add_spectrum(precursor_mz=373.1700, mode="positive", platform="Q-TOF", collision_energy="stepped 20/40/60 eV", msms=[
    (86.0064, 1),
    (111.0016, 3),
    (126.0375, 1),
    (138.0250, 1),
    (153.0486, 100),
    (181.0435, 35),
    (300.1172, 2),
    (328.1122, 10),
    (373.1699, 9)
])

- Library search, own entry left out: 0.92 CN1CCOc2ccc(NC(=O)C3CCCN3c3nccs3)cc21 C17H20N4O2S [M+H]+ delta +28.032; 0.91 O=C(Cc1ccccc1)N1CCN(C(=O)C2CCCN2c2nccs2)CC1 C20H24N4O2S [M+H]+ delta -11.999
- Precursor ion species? [M+H]+
- Top-ranked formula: C19H24N4O2S
- Top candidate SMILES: CN(C)C(=O)C(Cc1ccccc1)NC(=O)C1CCCN1c1nccs1
